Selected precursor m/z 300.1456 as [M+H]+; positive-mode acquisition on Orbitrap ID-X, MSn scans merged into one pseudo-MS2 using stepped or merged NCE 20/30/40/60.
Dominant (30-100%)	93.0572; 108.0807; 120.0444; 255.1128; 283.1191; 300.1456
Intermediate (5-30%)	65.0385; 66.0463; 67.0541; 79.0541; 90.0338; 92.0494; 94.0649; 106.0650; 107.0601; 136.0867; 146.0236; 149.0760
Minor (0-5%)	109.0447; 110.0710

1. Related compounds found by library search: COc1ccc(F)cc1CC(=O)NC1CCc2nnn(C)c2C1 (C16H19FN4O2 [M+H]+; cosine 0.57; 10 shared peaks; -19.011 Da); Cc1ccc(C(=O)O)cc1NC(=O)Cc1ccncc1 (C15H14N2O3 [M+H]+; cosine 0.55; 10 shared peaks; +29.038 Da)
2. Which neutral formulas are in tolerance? C15H17N5O2 (+0.3 ppm), C12H26FNO2S2 (-1.9 ppm), C12H21ClF3N3 (+2.4 ppm), C9H23Cl2N7 (-2.9 ppm); 12 CHNOPSFCl formulas within 5 ppm
3. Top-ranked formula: C15H17N5O2
4. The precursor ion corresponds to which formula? C15H18N5O2+
5. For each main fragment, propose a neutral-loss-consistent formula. 283.1191 C15H15N4O2+, 136.0867 C7H10N3+, 120.0444 C7H6NO+, 93.0572 C6H7N+, 92.0494 C6H6N+, 67.0541 C5H7+, 66.0463 C5H6+, 65.0385 C5H5+
6. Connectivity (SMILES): Cn1nnc2c1CC(C(=O)Nc1ccc(C(N)=O)cc1)CC2
